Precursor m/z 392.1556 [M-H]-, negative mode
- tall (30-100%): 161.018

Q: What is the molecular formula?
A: C21H23N5OS
Q: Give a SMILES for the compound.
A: CN1CCN(Cc2cccc(NC(=O)c3cnc(-c4ccncc4)s3)c2)CC1
Q: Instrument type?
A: Bruker timsTOF Pro 2
Q: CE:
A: 40 eV
Q: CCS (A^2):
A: 209.1
